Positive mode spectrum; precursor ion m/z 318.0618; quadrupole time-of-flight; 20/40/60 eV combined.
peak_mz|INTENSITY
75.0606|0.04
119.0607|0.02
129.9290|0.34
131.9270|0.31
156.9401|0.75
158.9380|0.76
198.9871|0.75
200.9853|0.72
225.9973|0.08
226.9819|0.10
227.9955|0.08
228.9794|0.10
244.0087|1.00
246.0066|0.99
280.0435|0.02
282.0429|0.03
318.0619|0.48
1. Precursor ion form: [M+H]+
2. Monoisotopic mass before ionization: 317.0539
3. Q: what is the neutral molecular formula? C12H17BrFN3O
4. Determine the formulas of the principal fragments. 244.0087 C8H11BrN3O+; 198.9871 C7H8BrN2+; 156.9401 C4H2BrN2+
5. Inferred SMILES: FCC(C)(C)NC(=O)c1nc(C(C)C)ncc1Br
6. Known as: 5-bromo-N-(1-fluoro-2-methylpropan-2-yl)-2-(propan-2-yl)pyrimidine-4-carboxamide
